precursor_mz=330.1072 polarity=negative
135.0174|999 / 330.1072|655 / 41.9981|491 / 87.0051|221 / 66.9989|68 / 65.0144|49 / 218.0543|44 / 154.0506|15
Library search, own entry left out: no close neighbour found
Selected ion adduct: [M-H]-
Neutral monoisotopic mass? 331.1144
Predicted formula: C14H16F3N3O3
Identify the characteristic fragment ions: 41.9981 = cyanate
What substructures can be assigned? carboxylic acid, amide, pyrazole, trifluoromethyl
Candidate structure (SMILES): O=C(NCC1(C(=O)O)CCC1)c1cc(C(F)(F)F)nn1C1CC1
MS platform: Orbitrap ID-X, MSn scans merged into one pseudo-MS2
Energy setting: merged NCE 20/40/45/60
